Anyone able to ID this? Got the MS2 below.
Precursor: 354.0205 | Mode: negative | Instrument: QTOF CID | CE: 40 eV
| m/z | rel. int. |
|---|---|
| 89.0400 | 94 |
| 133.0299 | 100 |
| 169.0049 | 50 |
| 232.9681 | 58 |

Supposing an [M-H]- ion, M works out to 354.0205 + 1.0073 = 355.0278 Da.
134 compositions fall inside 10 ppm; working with C15H14ClNO5S (-1.0 ppm; RDBE 9).
Sub-formulas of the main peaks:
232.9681 C8H6ClO4S-, loss of C7H7NO
169.0049 C8H6ClO2-, loss of C7H7NO3S
133.0299 C8H5O2-, loss of C7H8ClNO3S
89.0400 C7H5-, loss of C8H8ClNO5S
The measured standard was 4-chloro-3-[(4-hydroxyphenyl)(methyl)sulfamoyl]-5-methylbenzoic acid (C15H14ClNO5S), SMILES Oc1ccc(N(C)S(=O)(=O)c2cc(C(=O)O)cc(C)c2Cl)cc1.
